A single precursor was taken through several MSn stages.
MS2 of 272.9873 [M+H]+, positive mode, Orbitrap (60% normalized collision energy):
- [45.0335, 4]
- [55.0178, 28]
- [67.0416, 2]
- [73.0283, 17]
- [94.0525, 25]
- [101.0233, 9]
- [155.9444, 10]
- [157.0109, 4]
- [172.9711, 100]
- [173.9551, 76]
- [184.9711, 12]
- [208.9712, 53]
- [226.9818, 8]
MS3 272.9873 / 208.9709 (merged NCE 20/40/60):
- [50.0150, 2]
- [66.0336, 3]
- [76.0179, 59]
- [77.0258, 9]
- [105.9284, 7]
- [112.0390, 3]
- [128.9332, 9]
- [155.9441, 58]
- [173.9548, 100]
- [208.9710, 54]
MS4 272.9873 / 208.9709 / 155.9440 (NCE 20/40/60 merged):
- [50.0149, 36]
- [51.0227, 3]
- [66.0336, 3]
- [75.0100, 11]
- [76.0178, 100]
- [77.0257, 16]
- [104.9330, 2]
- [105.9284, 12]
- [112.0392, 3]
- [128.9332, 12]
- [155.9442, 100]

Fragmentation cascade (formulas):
C9H10BrN2O3+, minus CH4O3 gives C8H6BrN2+, minus C3H3N gives C5H3BrN+
Formula	C9H9BrN2O3
Class	Organic nitrogen compounds > Organonitrogen compounds > N-arylamides
Smiles	O=C(O)CCC(=O)Nc1ccc(Br)cn1
Name	Bikinin
